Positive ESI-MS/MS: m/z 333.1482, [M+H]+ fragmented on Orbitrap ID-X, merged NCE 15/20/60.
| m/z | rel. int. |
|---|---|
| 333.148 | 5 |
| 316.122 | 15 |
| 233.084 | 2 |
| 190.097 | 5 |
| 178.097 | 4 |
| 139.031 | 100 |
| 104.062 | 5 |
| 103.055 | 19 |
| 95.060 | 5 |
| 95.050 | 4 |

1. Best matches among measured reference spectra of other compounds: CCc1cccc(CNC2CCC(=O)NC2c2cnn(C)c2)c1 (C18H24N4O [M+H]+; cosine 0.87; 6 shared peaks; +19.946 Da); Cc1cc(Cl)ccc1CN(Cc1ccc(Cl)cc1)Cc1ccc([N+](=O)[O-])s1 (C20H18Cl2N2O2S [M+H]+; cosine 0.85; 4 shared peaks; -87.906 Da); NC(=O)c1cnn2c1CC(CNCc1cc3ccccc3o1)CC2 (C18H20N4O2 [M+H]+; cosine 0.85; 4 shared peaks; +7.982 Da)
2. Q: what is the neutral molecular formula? C17H21ClN4O
3. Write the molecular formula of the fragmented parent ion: C17H22ClN4O+
4. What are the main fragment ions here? 316.122 C17H19ClN3O+, 139.031 C8H8Cl+, 103.055 C8H7+
5. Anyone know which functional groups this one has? lactam; secondary amine; benzene ring; pyrazole; aryl chloride
6. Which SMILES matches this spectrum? Cc1cc(Cl)ccc1CNC1CCC(=O)NC1c1ccnn1C
